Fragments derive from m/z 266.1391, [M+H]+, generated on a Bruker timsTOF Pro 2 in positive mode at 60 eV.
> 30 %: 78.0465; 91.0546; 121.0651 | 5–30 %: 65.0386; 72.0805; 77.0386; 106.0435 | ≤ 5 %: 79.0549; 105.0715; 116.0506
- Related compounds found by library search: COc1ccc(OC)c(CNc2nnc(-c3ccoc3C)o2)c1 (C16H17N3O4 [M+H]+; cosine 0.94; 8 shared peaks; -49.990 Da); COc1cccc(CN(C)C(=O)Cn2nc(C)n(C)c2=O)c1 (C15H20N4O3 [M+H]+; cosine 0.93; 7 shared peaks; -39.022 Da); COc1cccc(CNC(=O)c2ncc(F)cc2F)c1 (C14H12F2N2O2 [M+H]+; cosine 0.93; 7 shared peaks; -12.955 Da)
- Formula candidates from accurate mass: C14H19NO4 (+1.6 ppm), C9H20ClN5O2 (+4.8 ppm), C12H24FNS2 (-6.0 ppm), C7H16FN7O3 (+7.4 ppm); 12 CHNOPSFCl formulas within 10 ppm
- Chemical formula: C14H19NO4
- Which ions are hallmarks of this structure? 91.0546 = benzyl/tropylium; 77.0386 = phenyl; 72.0805 = valine immonium
- Suggested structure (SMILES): COc1cccc(CC(=O)NC(C(=O)O)C(C)C)c1
